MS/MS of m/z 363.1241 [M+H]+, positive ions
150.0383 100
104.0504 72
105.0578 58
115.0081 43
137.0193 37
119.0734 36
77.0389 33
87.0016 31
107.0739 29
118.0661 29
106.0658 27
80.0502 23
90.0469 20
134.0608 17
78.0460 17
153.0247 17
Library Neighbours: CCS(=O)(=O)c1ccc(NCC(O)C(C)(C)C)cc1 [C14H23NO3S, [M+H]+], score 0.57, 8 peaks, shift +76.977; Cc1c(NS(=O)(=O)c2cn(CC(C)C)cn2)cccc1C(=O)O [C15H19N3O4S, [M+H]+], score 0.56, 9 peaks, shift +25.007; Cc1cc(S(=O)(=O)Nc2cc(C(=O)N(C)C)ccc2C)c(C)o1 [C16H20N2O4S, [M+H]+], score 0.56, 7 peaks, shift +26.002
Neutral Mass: 362.1161
Formula: C15H18N6O3S
Fragments: 150.0383 C8H8NS+; 105.0578 C7H7N+; 104.0504 C7H6N+
Groups: amide; nitro; thioether; benzene ring
Smiles: C1CCC(n2nnnc2SCC(=O)Nc2ccc(C)c([N+](=O)[O-])c2)C1
Instrument: Bruker timsTOF Pro 2
Collision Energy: 60 eV
Ccs: 187.6
